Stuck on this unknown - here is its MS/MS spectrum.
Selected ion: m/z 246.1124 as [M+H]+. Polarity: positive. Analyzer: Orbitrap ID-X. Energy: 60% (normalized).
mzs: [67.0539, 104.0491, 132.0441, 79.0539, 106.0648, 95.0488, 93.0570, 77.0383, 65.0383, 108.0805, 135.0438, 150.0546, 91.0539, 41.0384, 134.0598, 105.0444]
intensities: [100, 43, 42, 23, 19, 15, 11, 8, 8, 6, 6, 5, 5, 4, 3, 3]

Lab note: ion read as [M+H]+, so M = 246.1124 - 1.0073 = 245.1051 Da.
Searched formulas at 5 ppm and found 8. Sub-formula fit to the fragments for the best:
C14H15NO3 -0.3 ppm, 99%
C12H17F2NS +0.6 ppm, 75%
C7H15N7OS -3.1 ppm, 81%
C9H16ClN5O +3.2 ppm, 70%
C8H16N5O2P +3.9 ppm, 86%
Top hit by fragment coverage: C14H15NO3 [-0.3 ppm, RDBE 8]
Main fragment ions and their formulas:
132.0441 C8H6NO+, loss of C6H10O2
106.0648 C7H8N+, loss of C7H8O3
104.0491 C7H6N+, loss of C7H10O3
79.0539 C6H7+, loss of C8H9NO3
67.0539 C5H7+, loss of C9H9NO3
Putative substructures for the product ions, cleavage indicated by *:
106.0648 *Nc1ccc(C)c(*)c1
104.0491 *Nc1ccc(C)c(*)c1
67.0539 *C1CC=CC1
Hence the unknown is Cc1ccc(NC(=O)C2CC=CC2)cc1C(=O)O, corresponding to C14H15NO3.
